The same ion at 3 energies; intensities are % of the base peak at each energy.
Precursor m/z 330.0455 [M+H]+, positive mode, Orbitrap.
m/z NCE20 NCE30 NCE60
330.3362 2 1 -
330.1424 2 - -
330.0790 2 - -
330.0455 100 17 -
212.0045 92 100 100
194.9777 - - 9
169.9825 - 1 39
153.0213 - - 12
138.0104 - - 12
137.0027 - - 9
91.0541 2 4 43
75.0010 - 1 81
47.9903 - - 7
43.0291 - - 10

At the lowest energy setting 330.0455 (C16H13ClN3OS+) is the base peak; at the highest, 212.0045 (C8H7ClN3S+) is.
1. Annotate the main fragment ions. 212.0045 C8H7ClN3S+, 91.0541 C7H7+
2. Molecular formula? C16H12ClN3OS
3. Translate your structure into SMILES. O=C(Cc1ccccc1)Nc1nnc(-c2ccccc2Cl)s1
